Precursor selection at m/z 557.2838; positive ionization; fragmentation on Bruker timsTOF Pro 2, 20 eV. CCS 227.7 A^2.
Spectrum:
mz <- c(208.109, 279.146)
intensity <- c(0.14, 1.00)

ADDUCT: [2M+H]+
NEUTRAL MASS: 278.1379
PRECURSOR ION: C26H37N8O6+
FRAGMENTS: 279.146 C13H19N4O3+, 208.109 C10H14N3O2+
FORMULA: C13H18N4O3
RDBE: 7
GROUPS: amide; urea; pyridine; piperazine
SMILES: CCNC(=O)N1CCN(C(=O)c2cc[nH]c(=O)c2)CC1
